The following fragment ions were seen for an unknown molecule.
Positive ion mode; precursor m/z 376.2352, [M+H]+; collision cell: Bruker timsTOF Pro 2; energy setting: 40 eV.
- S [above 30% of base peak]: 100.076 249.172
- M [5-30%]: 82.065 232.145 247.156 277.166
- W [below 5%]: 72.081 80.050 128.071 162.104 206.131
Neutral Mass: 375.2270
Fragments: 249.172 C13H21N4O+; 232.145 C13H18N3O+; 100.076 C5H10NO+
Formula: C19H29N5O3
Rdbe: 8
Groups: amide; secondary amine; aniline nitrogen; piperidine; morpholine; pyrimidine
Smiles: CC1OCCNC1C(=O)N1CCC(c2nccc(N3CCOCC3)n2)CC1
